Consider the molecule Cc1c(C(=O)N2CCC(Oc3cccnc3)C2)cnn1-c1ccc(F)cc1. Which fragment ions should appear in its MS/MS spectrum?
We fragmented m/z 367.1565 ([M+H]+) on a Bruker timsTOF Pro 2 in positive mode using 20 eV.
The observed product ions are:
abundant (above 30% of base peak): 367.1575, 272.1200, 203.0619
less abundant (5-30%): 96.0451
low abundance (below 5%): 191.0821
Collision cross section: 194.3
